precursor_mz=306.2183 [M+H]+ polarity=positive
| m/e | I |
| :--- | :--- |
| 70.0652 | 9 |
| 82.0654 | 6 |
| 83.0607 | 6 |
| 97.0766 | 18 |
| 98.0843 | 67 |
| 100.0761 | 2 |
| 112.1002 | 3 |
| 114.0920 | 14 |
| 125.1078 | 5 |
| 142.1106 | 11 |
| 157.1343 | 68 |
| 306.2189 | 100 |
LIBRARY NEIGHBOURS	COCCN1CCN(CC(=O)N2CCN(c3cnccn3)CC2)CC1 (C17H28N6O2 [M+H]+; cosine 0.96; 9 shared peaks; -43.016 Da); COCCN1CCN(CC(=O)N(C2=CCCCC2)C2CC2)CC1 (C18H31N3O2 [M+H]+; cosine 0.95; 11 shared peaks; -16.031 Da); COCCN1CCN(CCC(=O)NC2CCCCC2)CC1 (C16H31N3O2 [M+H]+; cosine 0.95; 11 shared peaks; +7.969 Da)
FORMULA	C17H27N3O2
FRAGMENTS	157.1343 C8H17N2O+; 142.1106 C7H14N2O+; 114.0920 C6H12NO+; 98.0843 C5H10N2+; 97.0766 C5H9N2+; 83.0607 C4H7N2+; 82.0654 C5H8N+; 70.0652 C4H8N+
RDBE	6
SMILES	COCCN1CCN(CC(=O)Nc2cccc(C)c2C)CC1
NAME	N-(2,3-dimethylphenyl)-2-[4-(2-methoxyethyl)piperazin-1-yl]acetamide
INSTRUMENT	Bruker timsTOF Pro 2
COLLISION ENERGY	20/40/60 eV combined
CCS	176.6
